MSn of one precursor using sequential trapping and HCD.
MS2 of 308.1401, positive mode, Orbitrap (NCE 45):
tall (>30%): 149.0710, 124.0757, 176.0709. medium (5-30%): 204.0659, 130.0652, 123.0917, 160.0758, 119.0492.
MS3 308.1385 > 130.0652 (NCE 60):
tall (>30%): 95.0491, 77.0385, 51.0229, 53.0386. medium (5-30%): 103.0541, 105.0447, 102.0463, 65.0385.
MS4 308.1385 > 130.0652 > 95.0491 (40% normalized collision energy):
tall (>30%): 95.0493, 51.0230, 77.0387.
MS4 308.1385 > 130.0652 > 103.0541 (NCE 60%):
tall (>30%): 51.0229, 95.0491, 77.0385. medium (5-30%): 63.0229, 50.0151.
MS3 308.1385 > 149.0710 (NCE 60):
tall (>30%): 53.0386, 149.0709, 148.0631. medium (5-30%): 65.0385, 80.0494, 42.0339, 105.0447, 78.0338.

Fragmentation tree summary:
C18H18N3O2+ -(C9H10N2O2)-> C9H8N+ -(CHN)-> C8H7+
C18H18N3O2+ -(C10H9NO)-> C8H9N2O+
1. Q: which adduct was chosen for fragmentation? [M+H]+
2. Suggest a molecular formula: C18H17N3O2
3. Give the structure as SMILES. Cc1ccc(-c2ocnc2C(=O)Nc2cc(C)nc(C)c2)cc1
